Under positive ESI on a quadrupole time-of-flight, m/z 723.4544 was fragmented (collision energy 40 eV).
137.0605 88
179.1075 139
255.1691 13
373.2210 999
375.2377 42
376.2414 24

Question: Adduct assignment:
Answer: [2M+Na]+
Question: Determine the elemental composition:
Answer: C18H30N4O3
Question: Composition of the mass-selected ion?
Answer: C36H60N8NaO6+
Question: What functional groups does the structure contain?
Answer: urea, pyrazole
Question: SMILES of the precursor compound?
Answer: Cc1c(C(C)NC(=O)N(CC2CCCO2)CC2CCCO2)cnn1C
